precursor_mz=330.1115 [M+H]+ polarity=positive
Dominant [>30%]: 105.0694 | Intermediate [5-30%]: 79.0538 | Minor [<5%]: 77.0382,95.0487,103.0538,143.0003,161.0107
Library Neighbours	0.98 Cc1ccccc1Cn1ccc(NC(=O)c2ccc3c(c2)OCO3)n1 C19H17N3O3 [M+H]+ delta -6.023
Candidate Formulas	C12H21ClFNO6 (+0.2 ppm), C11H21F2N3O2S2 (-0.3 ppm), C16H16ClN5O (-0.3 ppm), C11H21FNO7P (+0.8 ppm), C13H25ClFNOS2 (-2.4 ppm); 30 CHNOPSFCl formulas within 5 ppm
Formula	C16H16ClN5O
Precursor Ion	C16H17ClN5O+
Fragments	143.0003 C5H4ClN2O+; 105.0694 C8H9+; 103.0538 C8H7+; 79.0538 C6H7+
Groups	amide, benzene ring, pyrazole, aryl chloride
Smiles	c1ccc(C)c(Cn2cc(NC(=O)c3nn(C)cc3Cl)cn2)c1
Instrument	Orbitrap ID-X
Collision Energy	60% (normalized)
